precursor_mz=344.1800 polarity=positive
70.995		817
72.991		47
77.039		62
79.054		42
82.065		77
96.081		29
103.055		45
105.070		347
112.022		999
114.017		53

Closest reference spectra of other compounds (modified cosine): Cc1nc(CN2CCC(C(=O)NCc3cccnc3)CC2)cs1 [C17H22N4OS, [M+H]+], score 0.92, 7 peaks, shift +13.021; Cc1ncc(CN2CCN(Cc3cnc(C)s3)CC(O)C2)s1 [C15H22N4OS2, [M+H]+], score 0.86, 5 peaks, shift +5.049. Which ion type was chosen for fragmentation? [M+H]+. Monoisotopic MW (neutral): 343.1718. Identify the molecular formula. C19H25N3OS. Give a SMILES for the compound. Cc1nc(CN2CCC(C(=O)NCc3ccccc3C)CC2)cs1. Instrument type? Bruker timsTOF Pro 2. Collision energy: 60 eV. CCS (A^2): 186.2.
